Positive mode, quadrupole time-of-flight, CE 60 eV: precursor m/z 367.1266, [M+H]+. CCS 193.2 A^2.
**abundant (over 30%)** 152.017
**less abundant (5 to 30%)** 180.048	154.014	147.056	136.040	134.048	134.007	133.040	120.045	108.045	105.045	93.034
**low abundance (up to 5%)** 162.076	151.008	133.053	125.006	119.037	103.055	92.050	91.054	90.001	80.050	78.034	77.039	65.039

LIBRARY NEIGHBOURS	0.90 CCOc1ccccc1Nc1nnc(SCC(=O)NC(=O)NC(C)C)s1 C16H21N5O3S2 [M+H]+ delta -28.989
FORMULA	C16H22N4O2S2
FRAGMENTS	120.045 C7H6NO+, 108.045 C6H6NO+, 93.034 C6H5O+, 92.050 C6H6N+, 80.050 C5H6N+
RDBE	8
SMILES	CCOc1ccccc1Nc1nnc(SCC(=O)NC(C)(C)C)s1
